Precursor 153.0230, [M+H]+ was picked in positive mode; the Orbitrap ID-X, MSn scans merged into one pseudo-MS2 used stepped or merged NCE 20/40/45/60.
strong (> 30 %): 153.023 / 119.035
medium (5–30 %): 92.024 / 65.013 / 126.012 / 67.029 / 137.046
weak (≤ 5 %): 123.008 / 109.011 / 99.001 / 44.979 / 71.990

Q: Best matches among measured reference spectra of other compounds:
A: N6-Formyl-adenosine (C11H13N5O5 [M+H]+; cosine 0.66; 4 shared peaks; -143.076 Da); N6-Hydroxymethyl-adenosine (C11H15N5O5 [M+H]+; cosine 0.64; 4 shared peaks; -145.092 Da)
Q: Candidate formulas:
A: C5H4N4S (+0.4 ppm), C4H6ClFN2O (+3.0 ppm), C3H6FN2O2P (+4.2 ppm); 4 CHNOPSFCl formulas within 5 ppm
Q: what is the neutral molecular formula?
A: C5H4N4S
Q: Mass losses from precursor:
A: H2S (hydrogen sulfide) to 119.035
Q: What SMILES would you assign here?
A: c1nc2ncnc(S)c2[nH]1
Q: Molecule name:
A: mercaptopurine
